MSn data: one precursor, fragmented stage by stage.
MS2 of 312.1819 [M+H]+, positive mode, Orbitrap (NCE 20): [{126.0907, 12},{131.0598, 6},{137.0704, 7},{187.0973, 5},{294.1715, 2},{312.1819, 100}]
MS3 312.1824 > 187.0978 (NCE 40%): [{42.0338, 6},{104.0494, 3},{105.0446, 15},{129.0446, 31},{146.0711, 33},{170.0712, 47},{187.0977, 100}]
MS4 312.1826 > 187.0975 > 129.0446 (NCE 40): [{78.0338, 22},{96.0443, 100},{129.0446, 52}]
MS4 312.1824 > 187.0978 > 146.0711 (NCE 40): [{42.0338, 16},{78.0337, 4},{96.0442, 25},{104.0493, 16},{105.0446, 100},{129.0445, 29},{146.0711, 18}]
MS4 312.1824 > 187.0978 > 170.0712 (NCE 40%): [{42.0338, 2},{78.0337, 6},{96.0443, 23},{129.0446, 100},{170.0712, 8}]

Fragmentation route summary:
C17H22N5O+ -(C7H11NO)-> C10H11N4+ -(C2H6N2)-> C8H5N2+
C17H22N5O+ -(C7H11NO)-> C10H11N4+ -(C2H3N)-> C8H8N3+
C17H22N5O+ -(C7H11NO)-> C10H11N4+ -(H3N)-> C10H8N3+
Formula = C17H21N5O
Smiles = C1CC(=O)N(CC(C)Nc2cc(-c3ccccn3)nc(C)n2)C1
